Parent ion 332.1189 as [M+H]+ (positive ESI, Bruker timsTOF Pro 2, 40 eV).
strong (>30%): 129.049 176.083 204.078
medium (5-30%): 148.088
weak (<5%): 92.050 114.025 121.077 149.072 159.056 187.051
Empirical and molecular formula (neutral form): C15H17N5O2S
Structure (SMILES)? CCc1csc(NC(=O)Cc2c(C)nc3cc(=O)[nH]n3c2C)n1
